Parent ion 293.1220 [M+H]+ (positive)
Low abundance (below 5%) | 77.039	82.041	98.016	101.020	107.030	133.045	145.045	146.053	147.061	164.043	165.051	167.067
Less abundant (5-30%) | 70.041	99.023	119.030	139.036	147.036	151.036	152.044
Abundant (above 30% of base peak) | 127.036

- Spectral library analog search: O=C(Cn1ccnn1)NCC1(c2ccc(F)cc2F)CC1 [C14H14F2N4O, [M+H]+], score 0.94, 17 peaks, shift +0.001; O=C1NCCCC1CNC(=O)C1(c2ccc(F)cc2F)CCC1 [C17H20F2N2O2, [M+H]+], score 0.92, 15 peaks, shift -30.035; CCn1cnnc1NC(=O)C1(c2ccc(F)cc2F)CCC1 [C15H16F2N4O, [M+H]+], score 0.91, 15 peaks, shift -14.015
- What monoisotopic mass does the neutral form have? 292.1136
- Which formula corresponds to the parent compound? C14H14F2N4O
- Structure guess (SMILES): O=C(Cn1ccnn1)NC1(c2ccc(F)cc2F)CCC1
- Best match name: N-[1-(2,4-difluorophenyl)cyclobutyl]-2-(1H-1,2,3-triazol-1-yl)acetamide
- Instrument: Bruker timsTOF Pro 2
- Which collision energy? 60 eV
